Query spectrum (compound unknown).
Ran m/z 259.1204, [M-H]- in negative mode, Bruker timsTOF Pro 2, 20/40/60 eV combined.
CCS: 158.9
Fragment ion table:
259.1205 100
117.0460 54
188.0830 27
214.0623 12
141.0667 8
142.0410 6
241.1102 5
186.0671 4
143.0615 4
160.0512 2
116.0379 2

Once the [M-H]- adduct is accounted for, M = 259.1204 + 1.0073 = 260.1277 Da.
Filtering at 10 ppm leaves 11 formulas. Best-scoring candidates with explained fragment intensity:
C13H16N4O2 +1.3 ppm, 100%
C8H19F3N4S -2.2 ppm, 10%
C10H17FN4O3 -3.0 ppm, 20%
C8H17ClN8 +4.6 ppm, 41%
C8H16F4N4O +6.4 ppm, 25%
m/z 241.1102 unexplained by C8H17ClN8; explained by C13H16N4O2 as C13H13N4O-.
Fragment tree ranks C13H16N4O2 first (+1.3 ppm, RDBE 8).
Can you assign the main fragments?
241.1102 C13H13N4O-, loss of water (H2O)
214.0623 C11H8N3O2-, loss of dimethylamine or ethylamine (C2H7N)
188.0830 C10H10N3O-, loss of C3H5NO
186.0671 C10H8N3O-, loss of C3H7NO
142.0410 C8H4N3-, loss of C5H11NO2
141.0667 C6H9N2O2-, loss of C7H6N2
117.0460 C7H5N2-, loss of C6H10N2O2
Our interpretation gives N-ethyl-2-[(1H-indazol-7-yl)formamido]propanamide (C13H16N4O2): CCNC(=O)C(C)NC(=O)c1cccc2cn[nH]c12
